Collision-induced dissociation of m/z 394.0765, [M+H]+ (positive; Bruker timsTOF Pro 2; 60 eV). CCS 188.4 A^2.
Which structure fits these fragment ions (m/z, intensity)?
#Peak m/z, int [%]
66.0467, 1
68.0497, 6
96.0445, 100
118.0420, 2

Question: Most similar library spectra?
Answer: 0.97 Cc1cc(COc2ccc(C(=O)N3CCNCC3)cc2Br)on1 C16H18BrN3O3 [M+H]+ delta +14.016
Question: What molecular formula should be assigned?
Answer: C17H20BrN3O3
Question: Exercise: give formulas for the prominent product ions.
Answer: 96.0445 C5H6NO+, 68.0497 C4H6N+
Question: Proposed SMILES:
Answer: Cc1cc(COc2ccc(C(=O)N3CCC(N)CC3)cc2Br)on1
Question: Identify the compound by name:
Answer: 1-{3-bromo-4-[(3-methyl-1,2-oxazol-5-yl)methoxy]benzoyl}piperidin-4-amine
